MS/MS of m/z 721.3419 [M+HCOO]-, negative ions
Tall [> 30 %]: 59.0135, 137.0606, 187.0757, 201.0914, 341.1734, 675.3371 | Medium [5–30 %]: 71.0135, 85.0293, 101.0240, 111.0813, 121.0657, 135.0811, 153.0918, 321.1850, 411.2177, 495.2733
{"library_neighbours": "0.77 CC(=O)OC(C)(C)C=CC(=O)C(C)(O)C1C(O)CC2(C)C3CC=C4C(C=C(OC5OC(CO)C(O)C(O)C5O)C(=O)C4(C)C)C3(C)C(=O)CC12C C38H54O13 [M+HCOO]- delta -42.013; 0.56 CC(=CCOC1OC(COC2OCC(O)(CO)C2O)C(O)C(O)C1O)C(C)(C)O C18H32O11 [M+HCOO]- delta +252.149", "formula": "C36H52O12", "fragments": "675.3371 C36H51O12-, 201.0914 C13H13O2-, 59.0135 C2H3O2-", "neutral_losses": "CH2O2 (formic acid from the adduct) to 675.3371", "class": "Steroidal glycosides", "np_class": "Terpenoids / Triterpenoids / Cucurbitane triterpenoids", "name": "Cucurbitacine I glucoside", "smiles": "CC(C)(O)C=CC(=O)C(C)(O)C1C(O)CC2(C)C3CC=C4C(C=C(OC5OC(CO)C(O)C(O)C5O)C(=O)C4(C)C)C3(C)C(=O)CC12C", "instrument": "Orbitrap ID-X", "collision_energy": "stepped or merged NCE 20/30/60"}
